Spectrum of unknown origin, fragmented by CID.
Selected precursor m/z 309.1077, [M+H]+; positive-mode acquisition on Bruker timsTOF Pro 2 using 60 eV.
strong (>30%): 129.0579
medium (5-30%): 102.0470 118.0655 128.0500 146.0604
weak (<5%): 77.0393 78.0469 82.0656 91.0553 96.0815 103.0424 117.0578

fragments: 129.0579 C9H7N+; 128.0500 C9H6N+
formula: C15H17FN2O2S
rdbe: 8
groups: sulfonamide, benzene ring, pyridine, piperidine
smiles: CC1(F)CCCN(S(=O)(=O)c2ccc3ncccc3c2)C1
